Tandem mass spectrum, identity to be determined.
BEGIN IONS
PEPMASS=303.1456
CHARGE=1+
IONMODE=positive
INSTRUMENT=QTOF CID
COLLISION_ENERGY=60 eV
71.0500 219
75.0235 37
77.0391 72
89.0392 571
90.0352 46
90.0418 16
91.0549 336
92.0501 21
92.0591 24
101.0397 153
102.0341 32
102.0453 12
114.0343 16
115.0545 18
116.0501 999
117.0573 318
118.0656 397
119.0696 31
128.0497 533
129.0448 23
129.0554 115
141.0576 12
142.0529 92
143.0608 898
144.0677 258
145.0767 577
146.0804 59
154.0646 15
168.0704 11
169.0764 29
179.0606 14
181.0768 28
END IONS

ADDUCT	[M+H]+
FORMULA	C15H18N4O3
GROUPS	amide; alcohol; benzene ring
SMILES	O=C(CC1CCCO1)Nc1ccc(-n2cc(CO)nn2)cc1
